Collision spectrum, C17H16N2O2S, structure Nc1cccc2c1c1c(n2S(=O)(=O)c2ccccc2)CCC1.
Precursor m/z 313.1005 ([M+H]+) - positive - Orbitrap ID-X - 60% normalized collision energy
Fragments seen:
- Dominant (above 30% of base peak): 171.091 / 172.099
- Intermediate (5-30%): 95.049 / 143.060 / 145.076 / 154.065 / 155.073 / 157.076
- Minor (below 5%): 144.068 / 144.081 / 156.081 / 161.071
